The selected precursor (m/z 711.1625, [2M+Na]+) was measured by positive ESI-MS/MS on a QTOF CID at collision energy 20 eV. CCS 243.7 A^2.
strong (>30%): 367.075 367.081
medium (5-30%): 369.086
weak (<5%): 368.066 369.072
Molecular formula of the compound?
C14H20N2O4S2
